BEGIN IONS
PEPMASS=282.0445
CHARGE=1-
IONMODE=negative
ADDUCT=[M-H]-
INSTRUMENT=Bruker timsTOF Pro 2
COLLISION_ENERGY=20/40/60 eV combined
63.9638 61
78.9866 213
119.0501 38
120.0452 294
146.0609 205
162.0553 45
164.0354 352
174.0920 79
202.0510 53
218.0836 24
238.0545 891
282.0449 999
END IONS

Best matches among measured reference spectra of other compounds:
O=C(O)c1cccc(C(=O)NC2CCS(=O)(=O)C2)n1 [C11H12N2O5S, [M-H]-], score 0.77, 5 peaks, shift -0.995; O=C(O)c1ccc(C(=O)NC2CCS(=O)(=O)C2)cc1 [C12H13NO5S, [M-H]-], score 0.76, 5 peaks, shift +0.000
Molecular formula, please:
C12H13NO5S
Candidate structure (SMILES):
O=C(O)c1cccc(C(=O)NC2CCS(=O)(=O)C2)c1
What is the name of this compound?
3-[(1,1-dioxo-1lambda6-thiolan-3-yl)carbamoyl]benzoic acid
